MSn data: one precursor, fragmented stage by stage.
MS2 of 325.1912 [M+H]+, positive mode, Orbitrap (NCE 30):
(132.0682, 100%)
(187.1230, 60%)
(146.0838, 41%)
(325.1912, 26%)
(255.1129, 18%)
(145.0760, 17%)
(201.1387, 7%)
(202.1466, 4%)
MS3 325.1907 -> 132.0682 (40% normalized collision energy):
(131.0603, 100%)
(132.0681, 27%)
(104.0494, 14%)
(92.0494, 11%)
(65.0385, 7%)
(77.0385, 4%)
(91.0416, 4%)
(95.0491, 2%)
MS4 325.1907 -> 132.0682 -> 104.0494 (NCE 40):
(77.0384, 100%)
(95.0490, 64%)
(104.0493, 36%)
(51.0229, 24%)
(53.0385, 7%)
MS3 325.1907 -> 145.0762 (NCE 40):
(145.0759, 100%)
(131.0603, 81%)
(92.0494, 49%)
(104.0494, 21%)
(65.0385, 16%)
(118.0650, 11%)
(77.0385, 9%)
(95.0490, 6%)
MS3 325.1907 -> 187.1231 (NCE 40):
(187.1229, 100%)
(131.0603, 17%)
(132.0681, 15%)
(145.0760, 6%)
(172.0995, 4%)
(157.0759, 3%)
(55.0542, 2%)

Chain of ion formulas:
C20H25N2O2+ -(C12H17O2)-> C8H8N2+ -(CH2N)-> C7H6N+
C20H25N2O2+ -(C11H16O2)-> C9H9N2+
C20H25N2O2+ -(C8H10O2)-> C12H15N2+
Proposed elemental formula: C20H24N2O2. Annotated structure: c12ccccc1n(CC(C)CC)c(COc1ccc(OC)cc1)n2.
